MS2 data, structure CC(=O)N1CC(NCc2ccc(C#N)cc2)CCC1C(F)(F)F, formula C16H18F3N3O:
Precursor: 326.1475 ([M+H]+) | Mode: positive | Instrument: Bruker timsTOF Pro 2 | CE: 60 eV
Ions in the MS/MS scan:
faint (0-5%): [115.036 [C6H5F2+]]
moderate (5-30%): [89.039 [C7H5+], 124.037 [C4H5F3N+], 132.062 [C6H8F2N+], 85.045, 110.022 [C3H3F3N+], 98.021 [C2H3F3N+], 105.051 [C5H7F2+], 112.056, 77.020 [C3H3F2+], 91.035 [C4H5F2+], 104.031 [C4H4F2N+]]
intense (30-100%): [152.069 [C6H9F3N+], 116.050 [C5H7FNO+]]
